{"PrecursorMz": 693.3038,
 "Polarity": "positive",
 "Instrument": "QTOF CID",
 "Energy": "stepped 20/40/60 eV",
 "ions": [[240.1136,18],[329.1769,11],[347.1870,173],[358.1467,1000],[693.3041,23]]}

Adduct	[2M+Na]+
Formula	C13H20F3N5O2
Precursor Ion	C26H40F6N10NaO4+
